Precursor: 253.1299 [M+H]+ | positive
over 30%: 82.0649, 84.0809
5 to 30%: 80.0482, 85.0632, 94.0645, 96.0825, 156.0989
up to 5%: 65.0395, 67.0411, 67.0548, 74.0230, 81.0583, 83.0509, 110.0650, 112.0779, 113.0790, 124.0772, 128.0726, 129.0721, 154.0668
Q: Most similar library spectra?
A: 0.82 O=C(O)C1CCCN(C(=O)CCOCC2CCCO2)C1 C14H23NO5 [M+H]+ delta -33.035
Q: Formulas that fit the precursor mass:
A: C11H16N4O3 (+1.5 ppm), C10H20O7 (+6.8 ppm), C11H19ClF2N2 (+8.5 ppm); 11 CHNOPSFCl formulas within 10 ppm
Q: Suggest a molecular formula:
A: C11H16N4O3
Q: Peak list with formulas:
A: 96.0825 C6H10N+, 84.0809 C5H10N+, 82.0649 C5H8N+
Q: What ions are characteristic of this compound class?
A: 84.0809 = tetrahydropyridinium (piperidine type)
Q: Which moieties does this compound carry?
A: carboxylic acid; amide; piperidine
Q: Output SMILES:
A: O=C(O)C1CCCN(C(=O)CCn2cncn2)C1
Q: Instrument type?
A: Bruker timsTOF Pro 2
Q: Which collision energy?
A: 60 eV
Q: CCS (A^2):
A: 153.9
